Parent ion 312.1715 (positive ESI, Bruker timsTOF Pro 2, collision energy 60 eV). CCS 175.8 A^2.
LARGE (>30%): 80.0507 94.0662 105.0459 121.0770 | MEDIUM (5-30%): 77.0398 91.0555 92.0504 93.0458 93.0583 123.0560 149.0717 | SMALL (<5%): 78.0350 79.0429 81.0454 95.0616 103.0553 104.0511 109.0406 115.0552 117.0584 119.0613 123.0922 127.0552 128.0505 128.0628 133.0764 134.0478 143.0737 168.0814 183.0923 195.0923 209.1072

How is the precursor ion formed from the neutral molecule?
[M+H]+
Neutral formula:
C18H21N3O2
Annotation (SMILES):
Cn1ncc(C(=O)N2CCOC(c3ccccc3)C2)c1C1CC1
